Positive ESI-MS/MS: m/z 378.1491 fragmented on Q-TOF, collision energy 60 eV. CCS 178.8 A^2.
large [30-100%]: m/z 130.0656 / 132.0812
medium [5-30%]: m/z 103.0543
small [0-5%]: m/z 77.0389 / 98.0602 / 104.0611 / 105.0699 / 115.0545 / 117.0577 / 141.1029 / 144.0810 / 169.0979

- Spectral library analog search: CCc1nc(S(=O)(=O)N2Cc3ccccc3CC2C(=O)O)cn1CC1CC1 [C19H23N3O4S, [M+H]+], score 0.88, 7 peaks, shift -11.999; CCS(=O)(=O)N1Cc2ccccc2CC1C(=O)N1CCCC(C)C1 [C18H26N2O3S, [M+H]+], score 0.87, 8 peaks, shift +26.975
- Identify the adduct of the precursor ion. [M+H]+
- Which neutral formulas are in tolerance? C18H23N3O4S (+2.4 ppm), C13H24ClN7O2S (+4.6 ppm), C23H23NO2S (-8.3 ppm), C21H17F2N5 (-9.0 ppm), C15H31Cl2FNO2P (-9.3 ppm); 97 CHNOPSFCl formulas within 10 ppm
- Give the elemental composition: C18H23N3O4S
- Annotate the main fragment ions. 132.0812 C9H10N+, 130.0656 C9H8N+, 103.0543 C8H7+
- Which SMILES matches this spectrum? CS(=O)(=O)N1Cc2ccccc2CC1C(=O)N1CCN2C(=O)CCC2C1
